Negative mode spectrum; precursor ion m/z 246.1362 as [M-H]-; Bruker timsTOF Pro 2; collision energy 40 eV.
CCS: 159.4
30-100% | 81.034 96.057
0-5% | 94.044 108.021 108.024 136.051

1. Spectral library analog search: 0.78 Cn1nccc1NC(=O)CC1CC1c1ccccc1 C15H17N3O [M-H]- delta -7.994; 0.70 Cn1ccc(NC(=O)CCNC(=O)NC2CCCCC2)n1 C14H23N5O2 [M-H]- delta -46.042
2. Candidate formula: C12H17N5O
3. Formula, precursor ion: C12H16N5O-
4. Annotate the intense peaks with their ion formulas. 136.051 C6H6N3O-; 96.057 C4H6N3-
5. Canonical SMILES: Cc1c(CCC(=O)Nc2ccnn2C)cnn1C
